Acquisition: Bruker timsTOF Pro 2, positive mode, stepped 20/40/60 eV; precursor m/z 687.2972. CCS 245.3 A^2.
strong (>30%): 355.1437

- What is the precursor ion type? [2M+Na]+
- what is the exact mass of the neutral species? 332.1536
- Formula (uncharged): C18H21FN2O3
